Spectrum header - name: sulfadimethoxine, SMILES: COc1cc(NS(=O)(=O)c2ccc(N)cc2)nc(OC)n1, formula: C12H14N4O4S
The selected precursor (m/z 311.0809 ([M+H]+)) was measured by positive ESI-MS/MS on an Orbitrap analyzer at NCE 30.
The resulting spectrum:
92.0491 24 | 108.0440 33
155.0684 8 | 156.0109 98
156.0762 100 | 218.0226 18
245.1028 29 | 311.0806 40
